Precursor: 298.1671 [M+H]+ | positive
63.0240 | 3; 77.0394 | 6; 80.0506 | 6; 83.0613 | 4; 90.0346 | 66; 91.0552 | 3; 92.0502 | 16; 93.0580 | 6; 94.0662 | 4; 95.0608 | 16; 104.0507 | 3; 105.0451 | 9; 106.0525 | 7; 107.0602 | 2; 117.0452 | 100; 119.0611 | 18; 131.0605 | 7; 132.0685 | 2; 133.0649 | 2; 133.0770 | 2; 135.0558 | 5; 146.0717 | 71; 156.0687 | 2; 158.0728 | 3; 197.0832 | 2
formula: C16H19N5O
rdbe: 10
smiles: Cc1ccc(N2CC(CO)C(c3cnn(C)c3)C2)nc1C#N
instrument: Bruker timsTOF Pro 2
collision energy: 60 eV
